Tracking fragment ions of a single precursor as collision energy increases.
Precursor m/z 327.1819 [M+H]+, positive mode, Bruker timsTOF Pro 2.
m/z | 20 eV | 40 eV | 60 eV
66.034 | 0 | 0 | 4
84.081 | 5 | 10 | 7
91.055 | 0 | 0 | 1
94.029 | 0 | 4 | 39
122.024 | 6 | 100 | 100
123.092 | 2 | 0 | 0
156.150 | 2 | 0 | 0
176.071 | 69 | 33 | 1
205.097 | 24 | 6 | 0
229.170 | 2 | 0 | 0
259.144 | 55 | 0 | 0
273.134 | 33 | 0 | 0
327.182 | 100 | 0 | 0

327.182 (C18H23N4O2+) dominates at low energy and 122.024 (C6H4NO2+) at high energy.
- Formula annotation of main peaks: 273.134 C14H17N4O2+; 259.144 C15H19N2O2+; 205.097 C11H13N2O2+; 176.071 C10H10NO2+; 122.024 C6H4NO2+; 94.029 C5H4NO+
- Based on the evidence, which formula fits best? C18H22N4O2
- Which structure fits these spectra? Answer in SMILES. O=C(c1ccc(OCC2CC2)nc1)N1CCCC(n2ccnc2)C1
